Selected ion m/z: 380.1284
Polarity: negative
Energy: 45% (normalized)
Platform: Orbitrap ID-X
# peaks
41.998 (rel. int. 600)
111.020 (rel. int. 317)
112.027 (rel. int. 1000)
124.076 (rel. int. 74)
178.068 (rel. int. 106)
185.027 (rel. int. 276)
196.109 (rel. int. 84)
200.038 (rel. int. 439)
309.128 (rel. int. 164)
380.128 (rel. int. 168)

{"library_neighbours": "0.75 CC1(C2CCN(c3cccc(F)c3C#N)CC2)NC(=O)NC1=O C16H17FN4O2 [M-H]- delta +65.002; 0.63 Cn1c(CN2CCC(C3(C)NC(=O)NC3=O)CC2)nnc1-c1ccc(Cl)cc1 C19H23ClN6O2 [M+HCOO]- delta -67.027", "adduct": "[M-H]-", "candidate_formulas": "C17H23N3O5S (-0.4 ppm), C20H19F4NO2 (+1.3 ppm), C11H26Cl2FN5O4 (+2.9 ppm), C10H26ClFN5O5P (+3.3 ppm); 58 CHNOPSFCl formulas within 5 ppm", "formula": "C17H23N3O5S", "precursor_ion": "C17H22N3O5S-", "smiles": "COCc1ccccc1S(=O)(=O)N1CCC(C2(C)NC(=O)NC2=O)CC1"}
